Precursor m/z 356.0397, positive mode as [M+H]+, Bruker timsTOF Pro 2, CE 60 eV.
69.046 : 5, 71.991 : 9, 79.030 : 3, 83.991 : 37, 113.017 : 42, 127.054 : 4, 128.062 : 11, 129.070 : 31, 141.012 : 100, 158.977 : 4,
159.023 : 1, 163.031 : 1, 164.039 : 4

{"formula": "C15H15Cl2N3OS", "precursor_ion": "C15H16Cl2N3OS+", "groups": "amide, benzene ring, thiazole, aryl chloride", "smiles": "CNc1nc(C(=O)N2CCc3cc(Cl)c(Cl)cc3C2C)cs1"}
